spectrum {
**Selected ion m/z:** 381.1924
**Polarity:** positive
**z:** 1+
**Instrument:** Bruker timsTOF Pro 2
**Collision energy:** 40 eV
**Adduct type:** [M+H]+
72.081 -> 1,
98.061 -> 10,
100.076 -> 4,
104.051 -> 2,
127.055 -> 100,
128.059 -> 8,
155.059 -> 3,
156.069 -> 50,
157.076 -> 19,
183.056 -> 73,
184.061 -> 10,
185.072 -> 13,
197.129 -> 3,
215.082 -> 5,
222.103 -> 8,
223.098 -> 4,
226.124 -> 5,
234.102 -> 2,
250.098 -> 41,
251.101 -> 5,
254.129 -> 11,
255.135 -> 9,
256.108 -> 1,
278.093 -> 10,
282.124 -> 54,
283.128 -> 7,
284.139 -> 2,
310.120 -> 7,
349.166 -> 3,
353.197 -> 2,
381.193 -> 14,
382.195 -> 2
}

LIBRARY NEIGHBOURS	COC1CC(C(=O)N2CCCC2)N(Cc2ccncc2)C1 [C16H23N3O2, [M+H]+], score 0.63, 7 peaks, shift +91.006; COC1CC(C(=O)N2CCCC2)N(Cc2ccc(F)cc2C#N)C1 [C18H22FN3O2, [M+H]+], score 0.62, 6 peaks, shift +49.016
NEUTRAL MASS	380.1848
CANDIDATE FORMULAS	C21H24N4O3 (+0.7 ppm), C14H24N10OS (-1.1 ppm), C21H27ClF2N2 (+5.4 ppm), C18H28N4O3S (-8.1 ppm), C9H21F5N10O (+8.2 ppm); 68 CHNOPSFCl formulas within 10 ppm
FORMULA	C21H24N4O3
FRAGMENTS	282.124 C16H16N3O2+; 183.056 C11H7N2O+; 156.069 C10H8N2+
RDBE	12
SMILES	COC1CC(C(=O)N2CCCC2)N(C(=O)c2cnnc(-c3ccccc3)c2)C1
NAME	5-[(2S,4S)-4-methoxy-2-(pyrrolidine-1-carbonyl)pyrrolidine-1-carbonyl]-3-phenylpyridazine
